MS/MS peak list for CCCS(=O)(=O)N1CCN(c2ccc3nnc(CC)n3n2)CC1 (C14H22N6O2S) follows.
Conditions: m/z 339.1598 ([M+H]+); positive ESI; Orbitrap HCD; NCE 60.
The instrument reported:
Product m/z | 55.0413 | 56.0491 | 108.0677 | 121.0756 | 122.0708 | 135.0786 | 149.0817 | 176.0927 | 177.1005 | 190.1084 | 202.1084 | 203.1037 | 204.1242 | 231.1352 | 233.1509 | 339.1599
I(rel) | 12 | 33 | 9 | 14 | 10 | 13 | 96 | 46 | 14 | 71 | 10 | 17 | 100 | 57 | 15 | 8
ion | C3H5N+ | C3H6N+ | - | - | - | - | C7H9N4+ | C8H10N5+ | C8H11N5+ | C9H12N5+ | C10H12N5+ | C9H11N6+ | C10H14N5+ | C11H15N6+ | C11H17N6+ | C14H23N6O2S+
